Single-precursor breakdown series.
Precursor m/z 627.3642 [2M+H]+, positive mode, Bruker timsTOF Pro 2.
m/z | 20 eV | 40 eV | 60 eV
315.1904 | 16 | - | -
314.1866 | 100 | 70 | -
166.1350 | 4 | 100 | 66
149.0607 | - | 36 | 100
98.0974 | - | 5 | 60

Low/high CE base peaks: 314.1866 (C18H24N3O2+) / 149.0607 (C9H9O2+).
Question: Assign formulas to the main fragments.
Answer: 314.1866 C18H24N3O2+, 166.1350 C9H16N3+, 149.0607 C9H9O2+, 98.0974 C6H12N+
Question: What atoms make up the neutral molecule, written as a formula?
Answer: C18H23N3O2
Question: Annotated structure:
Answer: CCc1ccc(C(=O)N2CCC(Cn3cccn3)CC2)c(O)c1
